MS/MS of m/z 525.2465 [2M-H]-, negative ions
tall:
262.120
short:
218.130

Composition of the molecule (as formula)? C13H17N3O3. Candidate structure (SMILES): Cn1cncc1C1C(C(=O)O)CCC(=O)N1C1CC1. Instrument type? Bruker timsTOF Pro 2. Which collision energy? 20 eV. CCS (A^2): 223.0.
